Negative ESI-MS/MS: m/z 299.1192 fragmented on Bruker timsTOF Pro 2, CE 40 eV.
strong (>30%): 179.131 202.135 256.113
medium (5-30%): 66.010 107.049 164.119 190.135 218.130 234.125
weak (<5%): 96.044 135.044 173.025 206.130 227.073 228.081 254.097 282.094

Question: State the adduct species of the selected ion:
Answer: [M-H]-
Question: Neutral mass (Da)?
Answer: 300.1256
Question: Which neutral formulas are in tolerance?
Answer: C12H20N4O3S (+2.9 ppm), C8H19F2N6O2P (-3.5 ppm), C14H21ClN2O3 (+8.0 ppm); 37 CHNOPSFCl formulas within 10 ppm
Question: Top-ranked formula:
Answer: C12H20N4O3S
Question: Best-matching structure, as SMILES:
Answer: CC(C(N)=O)S(=O)(=O)c1nc(CCC2CCCC2)n[nH]1
